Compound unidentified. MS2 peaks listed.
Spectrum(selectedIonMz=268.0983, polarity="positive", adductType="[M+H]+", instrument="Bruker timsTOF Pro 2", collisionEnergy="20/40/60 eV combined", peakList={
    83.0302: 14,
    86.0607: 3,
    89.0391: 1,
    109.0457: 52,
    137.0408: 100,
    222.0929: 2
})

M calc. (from [M+H]+): 268.0983 - 1.0073 = 267.0910 Da
Taking C13H14FNO4 from the 20 candidates at 10 ppm (+1.3 ppm error, RDBE 7).
The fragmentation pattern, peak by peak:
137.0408 C8H6FO+, loss of C5H9NO3
109.0457 C7H6F+, loss of C6H9NO4; fluorobenzyl
Substructures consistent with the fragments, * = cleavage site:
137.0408 *C(=O)c1ccc(C)c(F)c1
109.0457 *c1ccc(C)c(F)c1
The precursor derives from 4-(3-fluoro-4-methylbenzoyl)morpholine-3-carboxylic acid (C13H14FNO4), SMILES Cc1ccc(C(=O)N2CCOCC2C(=O)O)cc1F.
